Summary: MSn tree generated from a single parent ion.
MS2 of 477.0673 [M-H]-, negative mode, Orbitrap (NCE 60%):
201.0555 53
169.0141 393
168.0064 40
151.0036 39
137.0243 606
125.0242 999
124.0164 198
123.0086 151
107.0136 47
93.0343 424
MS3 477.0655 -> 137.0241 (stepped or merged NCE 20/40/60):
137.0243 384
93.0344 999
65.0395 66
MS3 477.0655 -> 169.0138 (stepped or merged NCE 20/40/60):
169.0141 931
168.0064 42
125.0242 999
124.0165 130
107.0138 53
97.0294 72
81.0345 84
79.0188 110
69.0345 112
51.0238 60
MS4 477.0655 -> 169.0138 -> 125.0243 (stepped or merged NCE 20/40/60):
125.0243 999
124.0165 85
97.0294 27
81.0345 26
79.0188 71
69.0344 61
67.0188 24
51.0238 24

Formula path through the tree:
C21H17O13- -(C14H12O10)-> C7H5O3-
C21H17O13- -(C14H12O8)-> C7H5O5- -(CO2)-> C6H5O3-
FORMULA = C21H18O13
NP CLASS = Shikimates and Phenylpropanoids / Phenolic acids (C6-C1)
SMILES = O=C(O)C1=CC(OC(=O)c2cc(O)c(O)c(O)c2)C(O)C(OC(=O)c2cc(O)c(O)c(O)c2)C1
NAME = 3,5-Di-O-galloylshikimic acid
REPORTED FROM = Castanopsis sieboldii, Castanopsis cuspidata
